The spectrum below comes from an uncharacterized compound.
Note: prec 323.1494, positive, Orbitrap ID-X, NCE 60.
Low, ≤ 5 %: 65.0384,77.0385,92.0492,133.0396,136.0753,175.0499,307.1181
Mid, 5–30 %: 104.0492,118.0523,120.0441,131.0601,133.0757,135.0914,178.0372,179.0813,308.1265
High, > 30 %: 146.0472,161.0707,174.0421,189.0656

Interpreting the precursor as [M+H]+ gives M = 323.1494 - 1.0073, i.e. 322.1421 Da.
Tolerance 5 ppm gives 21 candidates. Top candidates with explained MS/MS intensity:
C11H15FN10O +2.1 ppm, 49%
C18H18N4O2 -2.6 ppm, 99%
C9H20FN8O2P -3.0 ppm, 82%
C10H20ClFN8O -3.5 ppm, 71%
Note: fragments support C18H18N4O2 best. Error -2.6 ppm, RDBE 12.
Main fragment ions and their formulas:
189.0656 C10H9N2O2+, loss of C8H10N2
174.0421 C9H6N2O2+, loss of C9H13N2
161.0707 C9H9N2O+, loss of C9H10N2O
146.0472 C8H6N2O+, loss of C10H13N2O
104.0492 C7H6N+, loss of C11H13N3O2
In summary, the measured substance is COc1c2ccc(C(=O)N3CCCc4cnccc43)cc2nn1C, of composition C18H18N4O2.
